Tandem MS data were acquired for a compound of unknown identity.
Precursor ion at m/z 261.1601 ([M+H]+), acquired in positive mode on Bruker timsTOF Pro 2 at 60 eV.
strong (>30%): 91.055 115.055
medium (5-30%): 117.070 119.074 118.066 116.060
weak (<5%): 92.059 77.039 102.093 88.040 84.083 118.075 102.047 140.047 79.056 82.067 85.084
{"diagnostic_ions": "91.055 = benzyl/tropylium, 77.039 = phenyl", "formula": "C15H20N2O2", "rdbe": "7", "smiles": "O=C(NC1CC1c1ccccc1)N(CCO)C1CC1", "name": "3-cyclopropyl-3-(2-hydroxyethyl)-1-(2-phenylcyclopropyl)urea"}
